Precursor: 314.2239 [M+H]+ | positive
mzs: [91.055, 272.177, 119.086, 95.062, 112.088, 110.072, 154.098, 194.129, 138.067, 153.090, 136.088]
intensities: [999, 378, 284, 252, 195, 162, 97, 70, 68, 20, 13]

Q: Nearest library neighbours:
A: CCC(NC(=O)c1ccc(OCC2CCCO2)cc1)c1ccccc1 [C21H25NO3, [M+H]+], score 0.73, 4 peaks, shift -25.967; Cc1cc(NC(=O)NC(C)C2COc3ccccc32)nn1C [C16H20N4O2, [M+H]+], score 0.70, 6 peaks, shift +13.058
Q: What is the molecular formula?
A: C19H27N3O
Q: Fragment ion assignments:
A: 272.177 C16H22N3O+, 119.086 C9H11+, 91.055 C7H7+
Q: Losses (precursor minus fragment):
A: C3H6 (propene) to 272.177
Q: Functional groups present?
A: amide, benzene ring, pyrazole
Q: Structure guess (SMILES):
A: C(=O)(CC(CC)c1ccccc1)Nc1c(C)nn(C(C)C)c1C
Q: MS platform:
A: Bruker timsTOF Pro 2
Q: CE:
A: 40 eV
Q: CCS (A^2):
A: 181.8
